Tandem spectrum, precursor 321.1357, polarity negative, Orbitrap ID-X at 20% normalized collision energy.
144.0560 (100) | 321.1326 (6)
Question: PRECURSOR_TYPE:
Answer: [M-H]-
Question: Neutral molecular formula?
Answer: C18H18N4O2
Question: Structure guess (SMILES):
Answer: C(CNC(=O)c1ccc(OC)cc1)n1ccnc1-c1cccnc1
